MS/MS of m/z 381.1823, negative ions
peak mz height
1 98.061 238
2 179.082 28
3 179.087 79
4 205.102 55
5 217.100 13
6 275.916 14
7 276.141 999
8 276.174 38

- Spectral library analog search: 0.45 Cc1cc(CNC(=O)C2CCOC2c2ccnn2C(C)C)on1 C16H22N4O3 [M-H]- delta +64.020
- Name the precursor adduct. [M+HCOO]-
- What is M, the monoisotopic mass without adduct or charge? 336.1838
- Which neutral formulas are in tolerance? C21H24N2O2 (+0.9 ppm), C19H29O3P (-4.0 ppm), C14H29FN4S2 (+6.9 ppm), C17H20N8 (+8.9 ppm); 32 CHNOPSFCl formulas within 10 ppm
- Composition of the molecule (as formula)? C21H24N2O2
- Main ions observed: 276.141 C19H18NO-; 179.087 C14H11-; 98.061 C5H8NO-
- What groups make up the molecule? amide; alcohol; primary amine; benzene ring
- Which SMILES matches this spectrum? c1ccc2c(c1)C1c3ccccc3C2CC1CNC(=O)CC(O)CN
- Which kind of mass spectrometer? Bruker timsTOF Pro 2
- Which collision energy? 40 eV
- CCS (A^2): 194.0
